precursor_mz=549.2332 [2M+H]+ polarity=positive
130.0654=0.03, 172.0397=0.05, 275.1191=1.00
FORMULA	C15H15FN2O2
RDBE	9
GROUPS	amide; benzene ring; pyridine; piperidine
NAME	4-(3-fluoropiperidine-1-carbonyl)-1,2-dihydroisoquinolin-1-one
SMILES	O=C(c1c[nH]c(=O)c2ccccc12)N1CCCC(F)C1
INSTRUMENT	Bruker timsTOF Pro 2
COLLISION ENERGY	40 eV
CCS	221.6
